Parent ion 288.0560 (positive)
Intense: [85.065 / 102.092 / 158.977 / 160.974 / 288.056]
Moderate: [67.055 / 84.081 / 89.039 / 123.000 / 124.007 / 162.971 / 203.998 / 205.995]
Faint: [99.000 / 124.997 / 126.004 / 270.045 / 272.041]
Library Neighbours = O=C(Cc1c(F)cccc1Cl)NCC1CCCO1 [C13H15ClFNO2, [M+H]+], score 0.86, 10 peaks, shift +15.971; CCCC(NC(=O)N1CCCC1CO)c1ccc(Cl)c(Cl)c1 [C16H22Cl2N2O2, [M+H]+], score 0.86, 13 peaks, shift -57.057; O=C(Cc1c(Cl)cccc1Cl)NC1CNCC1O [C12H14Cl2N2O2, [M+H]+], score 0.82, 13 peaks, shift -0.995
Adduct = [M+H]+
Candidate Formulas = C13H15Cl2NO2 (+2.6 ppm), C10H11FN3O4P (+5.6 ppm), C9H13ClF3N3S (+5.7 ppm), C13H10N3O3P (+9.6 ppm); 45 CHNOPSFCl formulas within 10 ppm
Formula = C13H15Cl2NO2
Fragments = 203.998 C8H8Cl2NO+; 158.977 C7H5Cl2+; 124.007 C7H5Cl+; 123.000 C7H4Cl+; 102.092 C5H12NO+; 85.065 C5H9O+; 84.081 C5H10N+; 67.055 C5H7+
Smiles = O=C(Cc1ccc(Cl)cc1Cl)NCC1CCCO1
Instrument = Bruker timsTOF Pro 2
Collision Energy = 20/40/60 eV combined
Ccs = 163.1
